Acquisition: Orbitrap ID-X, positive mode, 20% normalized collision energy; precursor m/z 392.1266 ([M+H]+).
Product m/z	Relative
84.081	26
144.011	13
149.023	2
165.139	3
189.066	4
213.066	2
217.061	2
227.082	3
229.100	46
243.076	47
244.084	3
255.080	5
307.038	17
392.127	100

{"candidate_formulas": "C12H19F5N5O2P (-0.8 ppm), C18H21N3O5S (-2.2 ppm), C14H24ClF2NO7 (-4.1 ppm), C14H23ClN5O4P (+4.4 ppm); 68 CHNOPSFCl formulas within 5 ppm", "formula": "C18H21N3O5S", "fragments": "307.038 C13H11N2O5S+, 243.076 C13H11N2O3+, 229.100 C10H17N2O2S+, 144.011 C5H6NO2S+, 84.081 C5H10N+", "smiles": "Cn1cc(S(=O)(=O)N2CCCCC2)cc1C(=O)Nc1ccc2c(c1)OCO2"}
